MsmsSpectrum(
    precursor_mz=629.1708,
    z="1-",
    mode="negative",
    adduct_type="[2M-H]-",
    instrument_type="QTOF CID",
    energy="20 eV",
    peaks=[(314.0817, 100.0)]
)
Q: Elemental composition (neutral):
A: C12H17N3O5S
